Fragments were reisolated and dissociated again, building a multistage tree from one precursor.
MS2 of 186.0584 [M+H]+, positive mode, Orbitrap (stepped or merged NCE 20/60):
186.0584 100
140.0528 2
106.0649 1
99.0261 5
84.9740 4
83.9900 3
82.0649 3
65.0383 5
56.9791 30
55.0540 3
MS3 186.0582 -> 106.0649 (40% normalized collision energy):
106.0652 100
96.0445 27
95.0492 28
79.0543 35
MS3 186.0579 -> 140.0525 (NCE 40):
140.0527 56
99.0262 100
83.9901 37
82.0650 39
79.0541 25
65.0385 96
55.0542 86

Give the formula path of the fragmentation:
C8H12NO2S+ -(CH2O2)-> C7H10NS+
Formula: C8H11NO2S
Smiles: CC(C)Cc1nc(C(=O)O)cs1
